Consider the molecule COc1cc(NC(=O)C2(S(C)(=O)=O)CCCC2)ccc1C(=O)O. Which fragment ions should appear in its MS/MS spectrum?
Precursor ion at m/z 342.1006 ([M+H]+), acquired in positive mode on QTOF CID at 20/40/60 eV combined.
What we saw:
324.0905/1.00 <C15H18NO5S+>, 149.0474/0.21 <C8H7NO2+>, 188.1072/0.17 <C12H14NO+>, 175.0628/0.17 <C10H9NO2+>, 176.0715/0.16 <C10H10NO2+>, 342.1013/0.15 <C15H20NO6S+>, 245.1052/0.12, 150.0547/0.12 <C8H8NO2+>
CCS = 180.6
